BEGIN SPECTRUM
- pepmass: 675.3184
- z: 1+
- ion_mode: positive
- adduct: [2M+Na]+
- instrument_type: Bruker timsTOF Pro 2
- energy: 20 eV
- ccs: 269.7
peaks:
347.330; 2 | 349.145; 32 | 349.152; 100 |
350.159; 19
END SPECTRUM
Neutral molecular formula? C19H22N2O3
